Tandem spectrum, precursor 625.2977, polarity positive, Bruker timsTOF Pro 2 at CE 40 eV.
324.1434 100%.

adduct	[2M+Na]+
neutral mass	301.1539
formula	C15H19N5O2
fragments	324.1434 C15H19N5NaO2+
